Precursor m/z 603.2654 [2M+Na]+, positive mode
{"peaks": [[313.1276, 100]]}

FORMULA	C14H18N4O3
INSTRUMENT	Bruker timsTOF Pro 2
COLLISION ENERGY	20 eV
CCS	241.2
